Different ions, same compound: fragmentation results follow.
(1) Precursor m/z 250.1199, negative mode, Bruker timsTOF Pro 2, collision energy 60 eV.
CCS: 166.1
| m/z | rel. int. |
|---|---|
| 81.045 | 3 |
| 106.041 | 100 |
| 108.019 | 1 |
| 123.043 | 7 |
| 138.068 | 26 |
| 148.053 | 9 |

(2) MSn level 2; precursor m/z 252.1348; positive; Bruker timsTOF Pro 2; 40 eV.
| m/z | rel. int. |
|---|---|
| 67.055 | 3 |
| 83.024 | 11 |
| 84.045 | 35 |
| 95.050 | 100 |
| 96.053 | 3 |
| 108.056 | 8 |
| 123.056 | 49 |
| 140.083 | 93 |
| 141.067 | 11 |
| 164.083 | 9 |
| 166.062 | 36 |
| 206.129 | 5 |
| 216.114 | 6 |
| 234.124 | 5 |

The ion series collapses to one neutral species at 251.1272 from 250.1199 as [M-H]-; 251.1275 from 252.1348 as [M+H]+.
Molecular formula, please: C12H17N3O3
MS2 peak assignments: from the [M+H]+ precursor, 166.062 C7H8N3O2+, 140.083 C6H10N3O+, 123.056 C6H7N2O+, 95.050 C6H7O+, 84.045 C4H6NO+
Best-matching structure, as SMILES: COc1cc(C)nc(NC2CCCC2C(=O)O)n1
